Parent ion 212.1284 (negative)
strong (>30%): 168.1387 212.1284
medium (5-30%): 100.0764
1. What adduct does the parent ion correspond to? [M-H]-
2. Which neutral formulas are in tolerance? C11H19NO3 (-3.8 ppm)
3. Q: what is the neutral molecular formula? C11H19NO3
4. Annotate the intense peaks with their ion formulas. 168.1387 C10H18NO-; 100.0764 C5H10NO-
5. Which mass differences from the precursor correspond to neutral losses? CO2 (carbon dioxide) to 168.1387
6. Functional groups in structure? carboxylic acid, amide, piperidine
7. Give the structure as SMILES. CC(C)(C)C(=O)N1CCCC(C(=O)O)C1
8. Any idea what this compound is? 1-(2,2-dimethylpropanoyl)piperidine-3-carboxylic acid
9. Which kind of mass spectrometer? Orbitrap ID-X
10. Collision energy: NCE 20
